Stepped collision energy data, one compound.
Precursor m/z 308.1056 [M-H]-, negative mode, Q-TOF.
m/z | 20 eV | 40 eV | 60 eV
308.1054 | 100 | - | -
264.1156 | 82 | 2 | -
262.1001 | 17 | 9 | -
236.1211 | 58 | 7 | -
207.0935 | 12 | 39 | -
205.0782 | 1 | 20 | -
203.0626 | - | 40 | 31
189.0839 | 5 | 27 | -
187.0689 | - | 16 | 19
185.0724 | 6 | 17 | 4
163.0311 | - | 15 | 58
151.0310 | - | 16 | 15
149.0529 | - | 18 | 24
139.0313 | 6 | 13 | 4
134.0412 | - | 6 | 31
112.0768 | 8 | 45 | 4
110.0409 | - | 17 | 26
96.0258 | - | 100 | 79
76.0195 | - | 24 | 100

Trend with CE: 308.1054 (C14H15FN3O4-) dominant early, 76.0195 (C5H2N-) dominant late.
Formula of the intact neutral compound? C14H16FN3O4
Deduced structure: C1CC(C(=O)O)N(C(=O)c2ccc(F)cn2)CC1C(=O)NC
